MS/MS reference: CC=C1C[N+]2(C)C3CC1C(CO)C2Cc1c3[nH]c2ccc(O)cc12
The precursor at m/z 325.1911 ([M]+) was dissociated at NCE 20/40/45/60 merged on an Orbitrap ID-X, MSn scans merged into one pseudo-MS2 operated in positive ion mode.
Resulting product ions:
mz,intensity
325.191,999
307.181,534
277.134,108
160.112,770
160.076,282
152.107,927
149.120,159
148.112,321
145.089,228
144.081,158
137.084,344
136.112,545
135.104,560
134.097,771
130.065,97
122.097,121
121.089,251
120.081,156
106.065,177
91.054,133
